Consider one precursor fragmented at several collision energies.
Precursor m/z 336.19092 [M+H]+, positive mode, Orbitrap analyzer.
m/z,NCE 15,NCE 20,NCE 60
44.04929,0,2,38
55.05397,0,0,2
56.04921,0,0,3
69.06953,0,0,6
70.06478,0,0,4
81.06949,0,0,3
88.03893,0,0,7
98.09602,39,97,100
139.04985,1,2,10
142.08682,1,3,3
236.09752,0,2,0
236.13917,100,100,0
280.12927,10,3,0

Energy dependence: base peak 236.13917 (C12H18N3O2+) at low CE -> 98.09602 (C6H12N+) at high CE.
What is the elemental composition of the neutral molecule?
C17H25N3O4
Translate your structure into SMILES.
CC(C)(C)OC(=O)N1CCCC(COc2cc(C(N)=O)ccn2)C1
